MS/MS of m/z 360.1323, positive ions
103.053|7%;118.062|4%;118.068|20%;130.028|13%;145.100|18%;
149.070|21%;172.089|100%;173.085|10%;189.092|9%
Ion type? [M+Na]+. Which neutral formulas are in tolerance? C19H19N3O3 (+1.3 ppm), C9H20FN9O2S (-4.1 ppm), C14H19F4N3O2 (+5.2 ppm), C16H29Cl2NS (+9.8 ppm); 50 CHNOPSFCl formulas within 10 ppm. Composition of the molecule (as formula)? C19H19N3O3. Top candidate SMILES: c1cccc(-c2nnc(COC(=O)c3ccc(OCC)cc3)n2C)c1. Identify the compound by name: (4-methyl-5-phenyl-4H-1,2,4-triazol-3-yl)methyl 4-ethoxybenzoate. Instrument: Bruker timsTOF Pro 2. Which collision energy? 40 eV. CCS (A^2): 198.9.
